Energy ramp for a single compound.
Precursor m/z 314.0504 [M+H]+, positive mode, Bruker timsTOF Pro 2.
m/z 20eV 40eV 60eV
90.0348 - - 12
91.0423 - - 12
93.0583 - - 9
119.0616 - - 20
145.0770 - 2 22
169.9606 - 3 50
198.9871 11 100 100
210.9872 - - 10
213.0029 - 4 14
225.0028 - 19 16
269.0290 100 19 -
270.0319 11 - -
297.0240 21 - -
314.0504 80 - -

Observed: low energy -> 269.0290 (C11H14BrN2O+) base peak; high energy -> 198.9871 (C7H8BrN2+) base peak.
Question: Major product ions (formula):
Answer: 297.0240 C12H14BrN2O2+; 269.0290 C11H14BrN2O+; 225.0028 C9H10BrN2+; 213.0029 C8H10BrN2+; 210.9872 C8H8BrN2+; 198.9871 C7H8BrN2+; 169.9606 C6H5BrN+; 145.0770 C9H9N2+
Question: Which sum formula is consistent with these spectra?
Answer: C12H16BrN3O2
Question: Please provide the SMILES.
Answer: Cc1cnc(N2CCCC(O)(C(N)=O)C2)c(Br)c1
